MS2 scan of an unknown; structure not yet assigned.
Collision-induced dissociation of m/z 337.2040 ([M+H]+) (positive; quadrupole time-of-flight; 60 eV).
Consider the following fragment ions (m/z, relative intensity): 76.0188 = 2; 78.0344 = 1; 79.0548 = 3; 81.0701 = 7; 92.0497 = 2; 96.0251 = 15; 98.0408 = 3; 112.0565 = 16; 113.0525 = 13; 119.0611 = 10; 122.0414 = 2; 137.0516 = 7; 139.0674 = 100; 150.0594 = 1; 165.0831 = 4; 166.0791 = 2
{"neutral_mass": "336.1962", "precursor_ion": "C17H26FN4O2+", "fragments": "165.0831 C9H10FN2+, 139.0674 C7H8FN2+, 137.0516 C7H6FN2+, 113.0525 C5H6FN2+, 98.0408 C5H5FN+, 96.0251 C5H3FN+, 81.0701 C6H9+, 79.0548 C6H7+", "formula": "C17H25FN4O2", "rdbe": "7", "groups": "methoxy; aniline nitrogen; urea; pyridine; piperazine; aryl fluoride", "smiles": "COC1CCC(NC(=O)N2CCN(c3ncccc3F)CC2)CC1", "name": "4-(3-fluoropyridin-2-yl)-N-(4-methoxycyclohexyl)piperazine-1-carboxamide"}
